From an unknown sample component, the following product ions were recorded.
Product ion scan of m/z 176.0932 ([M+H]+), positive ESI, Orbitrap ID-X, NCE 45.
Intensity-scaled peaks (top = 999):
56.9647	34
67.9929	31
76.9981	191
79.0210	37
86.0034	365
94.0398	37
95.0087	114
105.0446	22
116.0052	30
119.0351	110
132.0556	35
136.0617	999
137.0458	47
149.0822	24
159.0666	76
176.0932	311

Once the [M+H]+ adduct is accounted for, M = 176.0932 - 1.0073 = 175.0859 Da.
Only C8H9N5 is consistent with the accurate mass at 5 ppm (+0.7 ppm, RDBE 7).
Identify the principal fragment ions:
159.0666 C8H7N4+, loss of ammonia (H3N)
136.0617 C5H6N5+, loss of C3H4; protonated adenine
119.0351 C5H3N4+, loss of C3H7N
Which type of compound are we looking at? Organoheterocyclic compounds > Imidazopyrimidines > Purines and purine derivatives
Conclusion: (Z)-9-Propenyladenine, C8H9N5, c12ncnc(N)c1ncn2C=CC.
Mirror-image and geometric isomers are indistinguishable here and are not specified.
